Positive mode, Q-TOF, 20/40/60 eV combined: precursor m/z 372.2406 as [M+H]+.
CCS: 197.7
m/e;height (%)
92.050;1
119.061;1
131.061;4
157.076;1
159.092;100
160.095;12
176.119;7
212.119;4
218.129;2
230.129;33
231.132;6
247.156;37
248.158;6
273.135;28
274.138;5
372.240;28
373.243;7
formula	C20H29N5O2
groups	amide, urea, benzene ring, imidazole
smiles	O=C(CCNC(=O)NC1CCCCC1)NCCCc1nc2ccccc2[nH]1
